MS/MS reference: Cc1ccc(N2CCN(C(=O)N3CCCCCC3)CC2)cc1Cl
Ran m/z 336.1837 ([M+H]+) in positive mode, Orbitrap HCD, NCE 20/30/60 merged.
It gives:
336.1835	38	C18H27ClN3O+
237.0788	2	C12H14ClN2O+
126.0909	100	C7H12NO+
98.0960	12	C6H12N+
83.0851	18	C6H11+
81.0695	2	C6H9+
70.0648	3	C4H8N+
55.0540	57	C4H7+
